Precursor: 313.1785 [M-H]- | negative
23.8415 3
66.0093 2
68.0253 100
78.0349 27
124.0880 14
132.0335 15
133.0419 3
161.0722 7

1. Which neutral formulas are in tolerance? C18H25F3O (+0.1 ppm), C16H22N6O (+0.9 ppm), C16H30N2S2 (+2.3 ppm), C18H31ClS (+7.2 ppm), C10H27ClN6O3 (+7.8 ppm); 23 CHNOPSFCl formulas within 10 ppm
2. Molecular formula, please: C16H22N6O
3. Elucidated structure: CCC(NC(=O)N1CCCC(n2cncn2)C1)c1ccncc1
4. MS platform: Bruker timsTOF Pro 2
5. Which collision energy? 40 eV
6. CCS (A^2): 186.5
